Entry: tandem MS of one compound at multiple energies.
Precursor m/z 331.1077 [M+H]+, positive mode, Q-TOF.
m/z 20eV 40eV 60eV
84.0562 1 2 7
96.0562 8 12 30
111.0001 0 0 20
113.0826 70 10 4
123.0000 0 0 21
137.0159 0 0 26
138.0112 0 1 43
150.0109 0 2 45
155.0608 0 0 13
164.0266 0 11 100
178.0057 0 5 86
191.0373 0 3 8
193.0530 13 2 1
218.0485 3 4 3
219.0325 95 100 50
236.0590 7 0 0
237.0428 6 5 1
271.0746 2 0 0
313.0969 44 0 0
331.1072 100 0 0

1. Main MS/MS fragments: 313.0969 C15H14ClN6+, 219.0325 C11H8ClN2O+, 193.0530 C10H10ClN2+, 155.0608 C10H7N2+, 113.0826 C4H9N4+, 111.0001 C6H4Cl+, 96.0562 C4H6N3+
2. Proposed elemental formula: C15H15ClN6O
3. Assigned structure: Cc1[nH]c(-c2cccc(Cl)c2)nc1C(=O)NCCc1nnc[nH]1
4. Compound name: 2-(3-chlorophenyl)-5-methyl-N-[2-(4H-1,2,4-triazol-3-yl)ethyl]-1H-imidazole-4-carboxamide
